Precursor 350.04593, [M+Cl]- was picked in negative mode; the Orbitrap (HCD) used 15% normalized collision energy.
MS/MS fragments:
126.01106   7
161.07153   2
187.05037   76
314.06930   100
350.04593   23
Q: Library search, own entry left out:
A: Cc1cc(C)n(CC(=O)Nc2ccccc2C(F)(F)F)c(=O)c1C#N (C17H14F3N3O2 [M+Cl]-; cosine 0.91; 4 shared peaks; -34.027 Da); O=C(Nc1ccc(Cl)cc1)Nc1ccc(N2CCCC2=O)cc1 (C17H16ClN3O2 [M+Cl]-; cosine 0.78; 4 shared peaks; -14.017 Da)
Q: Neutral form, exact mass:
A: 315.0775
Q: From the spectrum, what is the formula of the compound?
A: C16H14ClN3O2
Q: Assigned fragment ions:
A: 314.06930 C16H13ClN3O2-; 187.05037 C10H7N2O2-; 126.01106 C6H5ClN-
Q: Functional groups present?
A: lactam, urea, benzene ring, aryl chloride
Q: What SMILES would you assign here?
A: CN1C(=O)Cc2cc(NC(=O)Nc3cccc(Cl)c3)ccc21
